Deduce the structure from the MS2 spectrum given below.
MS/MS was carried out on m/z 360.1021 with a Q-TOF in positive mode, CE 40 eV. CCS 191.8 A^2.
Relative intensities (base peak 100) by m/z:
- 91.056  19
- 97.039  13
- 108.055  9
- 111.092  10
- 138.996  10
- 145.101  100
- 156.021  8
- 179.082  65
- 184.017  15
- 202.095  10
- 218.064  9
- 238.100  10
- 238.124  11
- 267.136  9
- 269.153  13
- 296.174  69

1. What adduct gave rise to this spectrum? [M+H]+
2. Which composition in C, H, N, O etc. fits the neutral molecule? C17H17N3O4S
3. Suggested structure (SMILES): c1(-c2nn(CC(=O)N(C)Cc3ccccc3OC)c(=O)o2)cccs1
